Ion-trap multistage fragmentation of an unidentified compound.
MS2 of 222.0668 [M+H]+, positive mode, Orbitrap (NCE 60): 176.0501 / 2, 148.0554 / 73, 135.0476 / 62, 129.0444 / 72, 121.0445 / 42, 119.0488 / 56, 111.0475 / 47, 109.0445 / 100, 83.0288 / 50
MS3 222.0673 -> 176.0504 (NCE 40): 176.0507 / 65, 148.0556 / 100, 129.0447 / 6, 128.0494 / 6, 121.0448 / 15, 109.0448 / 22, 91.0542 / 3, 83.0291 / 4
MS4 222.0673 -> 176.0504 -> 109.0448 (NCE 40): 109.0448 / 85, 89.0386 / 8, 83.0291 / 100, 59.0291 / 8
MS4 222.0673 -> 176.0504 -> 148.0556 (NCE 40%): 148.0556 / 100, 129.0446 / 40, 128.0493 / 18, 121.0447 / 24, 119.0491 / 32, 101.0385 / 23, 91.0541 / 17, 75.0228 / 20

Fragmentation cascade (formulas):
C10H9FN3O2+ -(H2N2O)-> C10H7FNO+ -(C3HNO)-> C7H6F+
C10H9FN3O2+ -(H2N2O)-> C10H7FNO+ -(CO)-> C9H7FN+
Formula	C10H8FN3O2
Smiles	c1(F)cc(C)cc(-n2cc(C(=O)O)nn2)c1
